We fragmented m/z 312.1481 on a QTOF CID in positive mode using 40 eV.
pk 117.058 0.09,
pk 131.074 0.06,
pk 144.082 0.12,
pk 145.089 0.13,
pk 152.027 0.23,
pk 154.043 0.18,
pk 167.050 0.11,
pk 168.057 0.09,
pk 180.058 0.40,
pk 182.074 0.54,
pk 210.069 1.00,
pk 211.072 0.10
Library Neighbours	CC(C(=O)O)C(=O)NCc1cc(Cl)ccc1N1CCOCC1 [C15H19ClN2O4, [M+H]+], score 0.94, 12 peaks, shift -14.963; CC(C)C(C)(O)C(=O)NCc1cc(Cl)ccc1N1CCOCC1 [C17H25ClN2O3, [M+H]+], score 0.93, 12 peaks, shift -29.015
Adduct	[M+H]+
Candidate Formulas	C12H23ClFN3O3 (-1.2 ppm), C15H22ClN3O2 (+2.5 ppm), C16H25NOS2 (+9.9 ppm); 29 CHNOPSFCl formulas within 10 ppm
Formula	C15H22ClN3O2
Fragments	210.069 C11H13ClNO+; 182.074 C10H13ClN+; 180.058 C10H11ClN+; 154.043 C8H9ClN+; 152.027 C8H7ClN+
Smiles	CN(C)CC(=O)NCc1cc(Cl)ccc1N1CCOCC1
